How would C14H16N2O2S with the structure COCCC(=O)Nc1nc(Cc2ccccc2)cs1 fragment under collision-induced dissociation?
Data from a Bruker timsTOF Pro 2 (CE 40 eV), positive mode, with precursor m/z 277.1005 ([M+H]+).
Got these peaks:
[70.995, 3]|[86.006, 4] C3H4NS+|[91.055, 15] C7H7+|[113.017, 100] C4H5N2S+|[125.017, 5] C5H5N2S+|[138.996, 7] C5H3N2OS+|[191.064, 27] C10H11N2S+
Collision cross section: 162.2
